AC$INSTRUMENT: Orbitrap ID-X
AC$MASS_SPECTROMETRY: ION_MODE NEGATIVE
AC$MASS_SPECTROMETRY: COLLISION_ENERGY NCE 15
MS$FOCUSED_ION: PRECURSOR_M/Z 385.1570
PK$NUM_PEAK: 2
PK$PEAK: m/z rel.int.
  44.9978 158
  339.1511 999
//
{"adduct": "[M+HCOO]-", "neutral_mass": "340.1587", "formula": "C20H21FN2O2", "fragments": "339.1511 C20H20FN2O2-", "smiles": "Cc1ccc(CN2CC(C(=O)CNc3ccc(F)cc3)CC2=O)cc1"}
